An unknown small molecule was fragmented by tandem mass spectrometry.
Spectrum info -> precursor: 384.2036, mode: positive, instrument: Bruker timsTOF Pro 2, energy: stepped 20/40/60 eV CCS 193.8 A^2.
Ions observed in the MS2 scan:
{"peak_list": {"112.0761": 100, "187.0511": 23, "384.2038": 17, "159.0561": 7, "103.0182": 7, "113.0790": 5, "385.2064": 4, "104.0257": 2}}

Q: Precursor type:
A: [M+H]+
Q: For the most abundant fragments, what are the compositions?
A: 187.0511 C10H7N2O2+, 159.0561 C9H7N2O+, 112.0761 C6H10NO+
Q: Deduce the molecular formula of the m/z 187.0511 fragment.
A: C10H7N2O2+
Q: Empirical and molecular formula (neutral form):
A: C20H25N5O3
Q: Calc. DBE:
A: 11
Q: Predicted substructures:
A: amide, urea, benzene ring, piperidine, piperazine
Q: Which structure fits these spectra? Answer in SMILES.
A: Cc1noc(-c2ccc(C(=O)N3CCN(C(=O)N4CCCCC4)CC3)cc2)n1
